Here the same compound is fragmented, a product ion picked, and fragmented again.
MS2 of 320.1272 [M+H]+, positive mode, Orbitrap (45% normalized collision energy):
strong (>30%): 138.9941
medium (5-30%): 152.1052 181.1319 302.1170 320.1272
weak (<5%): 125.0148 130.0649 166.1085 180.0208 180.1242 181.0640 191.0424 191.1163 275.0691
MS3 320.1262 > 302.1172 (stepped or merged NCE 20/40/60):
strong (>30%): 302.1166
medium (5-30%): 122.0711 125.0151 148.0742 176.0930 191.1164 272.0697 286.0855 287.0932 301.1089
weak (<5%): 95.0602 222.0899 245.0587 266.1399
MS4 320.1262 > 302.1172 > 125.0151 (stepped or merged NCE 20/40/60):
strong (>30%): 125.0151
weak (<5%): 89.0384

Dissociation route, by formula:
C15H19ClN5O+ -(H2O)-> C15H17ClN5+
FORMULA	C15H18ClN5O
SMILES	CN(C)c1ncc(NC(=O)c2ccccc2Cl)c(N(C)C)n1
